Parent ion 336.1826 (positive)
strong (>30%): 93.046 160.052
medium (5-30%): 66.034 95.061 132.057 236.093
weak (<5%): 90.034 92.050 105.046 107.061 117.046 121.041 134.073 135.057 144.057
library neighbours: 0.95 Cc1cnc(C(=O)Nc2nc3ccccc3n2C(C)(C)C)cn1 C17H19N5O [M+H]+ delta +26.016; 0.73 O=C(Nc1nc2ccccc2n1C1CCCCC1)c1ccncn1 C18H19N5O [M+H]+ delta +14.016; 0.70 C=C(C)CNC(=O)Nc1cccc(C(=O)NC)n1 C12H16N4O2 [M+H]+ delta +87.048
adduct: [M+H]+
formula: C19H21N5O
fragments: 160.052 C8H6N3O+, 132.057 C7H6N3+, 95.061 C5H7N2+, 93.046 C5H5N2+
rdbe: 12
groups: amide; benzene ring; imidazole
smiles: Cc1cnc(C(=O)Nc2nc3ccccc3n2C2CCCCC2)cn1
instrument: Bruker timsTOF Pro 2
collision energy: 60 eV
ccs: 181.4
